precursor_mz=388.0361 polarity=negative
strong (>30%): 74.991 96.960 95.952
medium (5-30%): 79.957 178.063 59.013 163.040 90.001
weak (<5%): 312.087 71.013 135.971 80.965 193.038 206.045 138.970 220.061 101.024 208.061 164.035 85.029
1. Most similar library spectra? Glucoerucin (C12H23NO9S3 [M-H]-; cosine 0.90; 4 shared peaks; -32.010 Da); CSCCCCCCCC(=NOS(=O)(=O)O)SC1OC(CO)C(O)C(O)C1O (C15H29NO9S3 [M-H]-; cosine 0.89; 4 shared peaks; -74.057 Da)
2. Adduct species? [M-H]-
3. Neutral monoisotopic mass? 389.0450
4. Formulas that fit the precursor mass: C12H21Cl2F4NS2 (+1.3 ppm), C12H9F2N5O8 (+3.7 ppm), C16H18ClFNO3PS (+4.2 ppm), C11H19NO10S2 (-4.3 ppm); 104 CHNOPSFCl formulas within 5 ppm
5. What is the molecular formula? C11H19NO10S2
6. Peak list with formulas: 135.971 C2H2NO4S-; 96.960 HO4S-; 95.952 O4S-; 79.957 O3S-; 74.991 C2H3OS-; 71.013 C3H3O2-; 59.013 C2H3O2-
7. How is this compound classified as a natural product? Amino acids and Peptides; Amino acid glycosides; Glucosinolates
8. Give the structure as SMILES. O(N=C(CC(O)C=C)SC1OC(CO)C(O)C(O)C1O)S(=O)(=O)O
9. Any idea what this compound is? Progoitrin
10. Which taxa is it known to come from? Brassica napus, Brassica oleracea, among others
11. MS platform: Orbitrap ID-X
12. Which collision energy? NCE 60
